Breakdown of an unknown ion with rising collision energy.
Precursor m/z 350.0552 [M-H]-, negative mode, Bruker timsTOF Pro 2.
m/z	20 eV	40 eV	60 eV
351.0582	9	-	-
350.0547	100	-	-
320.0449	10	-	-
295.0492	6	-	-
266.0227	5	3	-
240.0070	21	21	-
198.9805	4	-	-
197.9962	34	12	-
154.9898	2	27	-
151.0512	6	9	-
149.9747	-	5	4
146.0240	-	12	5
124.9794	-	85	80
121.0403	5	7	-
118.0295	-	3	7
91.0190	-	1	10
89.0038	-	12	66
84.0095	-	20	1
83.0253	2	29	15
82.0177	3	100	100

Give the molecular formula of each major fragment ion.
320.0449 C14H11ClN3O4-, 240.0070 C10H7ClNO4-, 197.9962 C8H5ClNO3-, 154.9898 C7H4ClO2-, 146.0240 C8H4NO2-, 124.9794 C6H2ClO-, 89.0038 C6HO-, 84.0095 C3H2NO2-
What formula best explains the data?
C15H14ClN3O5
Name:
7-chloro-N-[(3S,4S)-4-(1H-pyrazol-4-yloxy)oxolan-3-yl]-1,3-dioxaindane-5-carboxamide
Structure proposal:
O=C(NC1COCC1Oc1cn[nH]c1)c1cc(Cl)c2c(c1)OCO2
